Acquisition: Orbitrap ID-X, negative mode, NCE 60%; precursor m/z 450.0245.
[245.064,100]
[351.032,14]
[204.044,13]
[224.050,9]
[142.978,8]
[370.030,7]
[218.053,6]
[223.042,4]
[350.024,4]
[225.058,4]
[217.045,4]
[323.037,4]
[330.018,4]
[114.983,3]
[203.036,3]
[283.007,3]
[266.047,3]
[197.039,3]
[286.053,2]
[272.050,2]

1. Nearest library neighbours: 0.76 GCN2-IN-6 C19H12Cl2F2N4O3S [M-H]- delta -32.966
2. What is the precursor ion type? [M-H]-
3. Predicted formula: C18H12ClF2N5O3S
4. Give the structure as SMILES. COc1ncc(Cl)cc1S(=O)(=O)Nc1ccc(F)c(C#Cc2cnc(N)nc2)c1F
5. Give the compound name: GCN2iB
